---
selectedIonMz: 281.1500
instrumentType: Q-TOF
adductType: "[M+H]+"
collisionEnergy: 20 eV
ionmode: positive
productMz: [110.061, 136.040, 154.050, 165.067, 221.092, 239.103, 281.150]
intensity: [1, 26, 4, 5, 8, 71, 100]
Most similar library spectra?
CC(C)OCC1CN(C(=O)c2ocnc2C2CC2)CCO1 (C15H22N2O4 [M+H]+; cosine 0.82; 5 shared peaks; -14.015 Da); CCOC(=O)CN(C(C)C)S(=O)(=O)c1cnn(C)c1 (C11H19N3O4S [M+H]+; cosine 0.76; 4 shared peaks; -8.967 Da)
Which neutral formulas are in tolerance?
C14H26ClFS (-0.2 ppm), C14H20N2O4 (+1.5 ppm), C13H25ClO4 (-5.0 ppm), C8H21N6O3P (+5.2 ppm), C13H23F2O2P (+8.4 ppm); 18 CHNOPSFCl formulas within 10 ppm
Best-fit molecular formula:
C14H20N2O4
Deduced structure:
O=c1ccc(C(=O)NCC(C)C(=O)OC(C)C)cn1C
